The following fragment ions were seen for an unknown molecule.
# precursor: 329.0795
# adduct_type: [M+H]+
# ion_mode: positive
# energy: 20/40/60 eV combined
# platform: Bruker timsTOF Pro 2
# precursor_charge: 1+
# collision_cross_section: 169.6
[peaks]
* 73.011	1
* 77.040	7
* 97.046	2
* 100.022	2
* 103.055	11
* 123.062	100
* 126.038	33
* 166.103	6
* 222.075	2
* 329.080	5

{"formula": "C14H17FN2O2S2", "smiles": "Cc1ccc(CS(=O)(=O)NC(C)c2nc(C)cs2)c(F)c1"}
